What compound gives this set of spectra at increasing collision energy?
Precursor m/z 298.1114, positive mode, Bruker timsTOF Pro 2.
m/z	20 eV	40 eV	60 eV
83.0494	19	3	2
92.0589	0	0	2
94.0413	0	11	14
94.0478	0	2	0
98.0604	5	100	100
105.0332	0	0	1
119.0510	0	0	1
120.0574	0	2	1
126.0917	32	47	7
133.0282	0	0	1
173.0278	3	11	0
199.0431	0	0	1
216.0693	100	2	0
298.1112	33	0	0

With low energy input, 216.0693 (C9H14NO3S+) is the prominent product ion; with high energy input, 98.0604 (C5H8NO+) is.
{"adduct": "[M+H]+", "formula": "C14H19NO4S", "smiles": "CS(=O)(=O)c1ccc(OCCNC(=O)C2CCC2)cc1"}
